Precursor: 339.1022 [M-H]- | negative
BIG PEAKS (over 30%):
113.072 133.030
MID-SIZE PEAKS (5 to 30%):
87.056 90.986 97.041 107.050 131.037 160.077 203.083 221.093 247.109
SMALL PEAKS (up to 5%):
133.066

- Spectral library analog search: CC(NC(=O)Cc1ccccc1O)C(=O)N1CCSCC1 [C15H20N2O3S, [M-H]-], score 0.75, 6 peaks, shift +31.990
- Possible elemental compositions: C15H20N2O5S (+0.5 ppm), C15H17F5O3 (-0.9 ppm), C13H22F2N2O2S2 (+1.2 ppm), C18H25ClS2 (+2.5 ppm); 84 CHNOPSFCl formulas within 10 ppm
- Chemical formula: C15H20N2O5S
- Identify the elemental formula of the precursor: C15H19N2O5S-
- Which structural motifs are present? amide; sulfone; phenol; benzene ring
- Can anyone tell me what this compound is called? N-[1-(1,1-dioxo-1lambda6-thiomorpholin-4-yl)-1-oxopropan-2-yl]-2-(2-hydroxyphenyl)acetamide
- Assigned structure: CC(NC(=O)Cc1ccccc1O)C(=O)N1CCS(=O)(=O)CC1
- MS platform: Bruker timsTOF Pro 2
- Energy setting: 40 eV
- CCS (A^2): 170.9
